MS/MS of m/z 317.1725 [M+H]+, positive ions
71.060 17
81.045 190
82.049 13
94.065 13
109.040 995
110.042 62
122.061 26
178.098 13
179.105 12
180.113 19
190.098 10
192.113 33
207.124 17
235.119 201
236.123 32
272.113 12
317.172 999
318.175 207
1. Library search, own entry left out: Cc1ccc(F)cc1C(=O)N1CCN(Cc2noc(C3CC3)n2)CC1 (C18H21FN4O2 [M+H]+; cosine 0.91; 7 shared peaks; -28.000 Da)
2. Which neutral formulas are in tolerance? C15H20N6O2 (+1.4 ppm), C10H23F3N6S (-1.5 ppm), C10H26FN4O4P (-7.4 ppm), C15H25FN2O2S (+10.0 ppm); 31 CHNOPSFCl formulas within 10 ppm
3. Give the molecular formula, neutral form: C15H20N6O2
4. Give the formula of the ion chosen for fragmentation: C15H21N6O2+
5. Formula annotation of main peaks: 235.119 C11H15N4O2+, 192.113 C10H14N3O+, 109.040 C5H5N2O+, 81.045 C4H5N2+
6. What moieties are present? amide, pyrrolidine, imidazole, pyrimidine
7. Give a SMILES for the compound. CN(C)c1nc(O)cc(C2CCN(C(=O)c3cncn3C)C2)n1
8. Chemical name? 2-(dimethylamino)-6-[1-(1-methyl-1H-imidazole-5-carbonyl)pyrrolidin-3-yl]pyrimidin-4-ol
9. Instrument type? Bruker timsTOF Pro 2
10. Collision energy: stepped 20/40/60 eV
11. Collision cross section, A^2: 172.0
